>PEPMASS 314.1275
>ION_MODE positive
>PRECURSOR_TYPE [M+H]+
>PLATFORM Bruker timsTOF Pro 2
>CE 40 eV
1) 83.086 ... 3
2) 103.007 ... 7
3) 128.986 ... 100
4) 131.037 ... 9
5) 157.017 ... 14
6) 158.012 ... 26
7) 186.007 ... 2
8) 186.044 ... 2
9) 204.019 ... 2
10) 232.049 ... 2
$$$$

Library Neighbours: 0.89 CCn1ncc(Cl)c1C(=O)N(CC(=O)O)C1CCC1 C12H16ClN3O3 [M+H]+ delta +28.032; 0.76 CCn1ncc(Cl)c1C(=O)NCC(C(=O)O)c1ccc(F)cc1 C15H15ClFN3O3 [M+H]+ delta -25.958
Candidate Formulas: C13H12FN9 (+0.8 ppm), C14H20ClN3O3 (+2.9 ppm), C12H17ClFN7 (-5.0 ppm), C9H17F6N3O2 (-7.3 ppm), C17H16FN3O2 (-7.8 ppm); 38 CHNOPSFCl formulas within 10 ppm
Formula: C14H20ClN3O3
Fragments: 158.012 C5H5ClN3O+; 157.017 C6H6ClN2O+; 131.037 C5H8ClN2+; 128.986 C4H2ClN2O+; 103.007 C3H4ClN2+
Smiles: CCn1ncc(Cl)c1C(=O)N(CC(=O)O)C1CCCCC1
